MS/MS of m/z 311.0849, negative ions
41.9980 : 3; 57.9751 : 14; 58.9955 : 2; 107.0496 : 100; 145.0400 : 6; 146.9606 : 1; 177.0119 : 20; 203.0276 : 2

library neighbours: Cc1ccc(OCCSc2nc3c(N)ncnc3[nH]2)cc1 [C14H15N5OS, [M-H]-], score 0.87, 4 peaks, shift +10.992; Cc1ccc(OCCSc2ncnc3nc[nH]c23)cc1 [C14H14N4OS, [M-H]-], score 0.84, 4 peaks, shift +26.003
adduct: [M-H]-
neutral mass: 312.0932
candidate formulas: C14H14F2N2O4 (0.0 ppm), C17H16N2O2S (-3.4 ppm), C15H15F3N2S (+4.4 ppm); 29 CHNOPSFCl formulas within 5 ppm
formula: C17H16N2O2S
precursor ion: C17H15N2O2S-
diagnostic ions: 41.9980 = cyanate
smiles: Cc1cccc(OCCSc2nc(=O)c3ccccc3[nH]2)c1
instrument: Orbitrap ID-X
collision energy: 60% (normalized)
